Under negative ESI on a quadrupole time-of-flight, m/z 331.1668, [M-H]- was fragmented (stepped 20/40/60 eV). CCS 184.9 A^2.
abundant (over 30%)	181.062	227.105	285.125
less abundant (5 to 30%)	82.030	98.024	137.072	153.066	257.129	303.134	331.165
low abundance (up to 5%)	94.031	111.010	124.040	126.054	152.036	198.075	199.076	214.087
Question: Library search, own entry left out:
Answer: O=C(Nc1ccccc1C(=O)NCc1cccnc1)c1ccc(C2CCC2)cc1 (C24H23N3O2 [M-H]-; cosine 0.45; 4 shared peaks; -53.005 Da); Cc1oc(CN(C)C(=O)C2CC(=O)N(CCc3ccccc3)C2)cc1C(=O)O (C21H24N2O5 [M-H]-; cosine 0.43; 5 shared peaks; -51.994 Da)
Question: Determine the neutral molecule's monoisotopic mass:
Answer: 332.1736
Question: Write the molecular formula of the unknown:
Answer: C18H24N2O4
Question: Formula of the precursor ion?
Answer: C18H23N2O4-
Question: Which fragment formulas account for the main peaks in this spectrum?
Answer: 285.125 C16H17N2O3-, 227.105 C10H15N2O4-, 181.062 C8H9N2O3-
Question: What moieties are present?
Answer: ester, amide, lactam, benzene ring
Question: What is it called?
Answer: ethyl 2-{[5-oxo-1-(2-phenylethyl)pyrrolidin-3-yl]formamido}propanoate
Question: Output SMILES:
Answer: CCOC(=O)C(C)NC(=O)C1CC(=O)N(CCc2ccccc2)C1
